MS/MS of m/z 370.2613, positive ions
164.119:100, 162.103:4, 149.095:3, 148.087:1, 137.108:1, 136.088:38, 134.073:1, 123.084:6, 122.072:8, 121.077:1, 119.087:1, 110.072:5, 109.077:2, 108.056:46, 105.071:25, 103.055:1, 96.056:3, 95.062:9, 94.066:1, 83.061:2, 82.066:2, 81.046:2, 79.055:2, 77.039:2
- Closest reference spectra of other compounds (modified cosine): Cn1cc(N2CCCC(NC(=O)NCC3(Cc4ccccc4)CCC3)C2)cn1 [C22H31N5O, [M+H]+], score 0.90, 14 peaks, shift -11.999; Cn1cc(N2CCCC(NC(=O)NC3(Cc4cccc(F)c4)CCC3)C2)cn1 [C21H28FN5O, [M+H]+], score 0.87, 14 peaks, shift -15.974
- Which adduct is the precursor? [M+H]+
- From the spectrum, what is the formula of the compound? C21H31N5O
- Which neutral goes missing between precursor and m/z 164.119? C12H18N2O
- 2D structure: c1cccc(C)c1CC(C)(C)NC(=O)NC1CCCN(c2cnn(C)c2)C1
- Instrument: Bruker timsTOF Pro 2
- Which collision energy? 60 eV
- CCS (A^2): 191.4
